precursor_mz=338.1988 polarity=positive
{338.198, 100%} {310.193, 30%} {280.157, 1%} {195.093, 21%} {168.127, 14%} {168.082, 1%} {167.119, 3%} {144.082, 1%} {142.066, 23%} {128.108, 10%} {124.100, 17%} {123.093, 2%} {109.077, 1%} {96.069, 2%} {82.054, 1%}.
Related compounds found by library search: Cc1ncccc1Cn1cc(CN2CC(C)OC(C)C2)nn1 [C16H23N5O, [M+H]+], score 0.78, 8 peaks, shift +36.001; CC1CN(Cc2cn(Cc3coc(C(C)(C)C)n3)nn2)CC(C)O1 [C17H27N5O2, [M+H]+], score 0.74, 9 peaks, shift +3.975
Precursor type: [M+H]+
Which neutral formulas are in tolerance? C16H32FNOS2 (+1.7 ppm), C19H23N5O (+3.7 ppm), C11H27N7O3S (+5.7 ppm), C18H27NO5 (+7.7 ppm); 21 CHNOPSFCl formulas within 10 ppm
Neutral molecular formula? C19H23N5O
Which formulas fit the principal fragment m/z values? 142.066 C10H8N+, 128.108 C7H14NO+
RDBE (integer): 11
SMILES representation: CC1CN(Cc2cn(Cc3cnc4ccccc4c3)nn2)CC(C)O1
Instrument: Bruker timsTOF Pro 2
Which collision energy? 20 eV
Collision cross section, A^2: 191.6
